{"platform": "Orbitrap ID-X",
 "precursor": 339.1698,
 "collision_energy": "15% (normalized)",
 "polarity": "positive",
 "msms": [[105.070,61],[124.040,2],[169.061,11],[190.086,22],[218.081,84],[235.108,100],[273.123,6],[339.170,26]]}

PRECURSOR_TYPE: [M+H]+. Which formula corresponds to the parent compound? C20H22N2O3. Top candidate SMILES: CC(NC(=O)C(C)N1C(=O)C2C3C=CC(C3)C2C1=O)c1ccccc1.
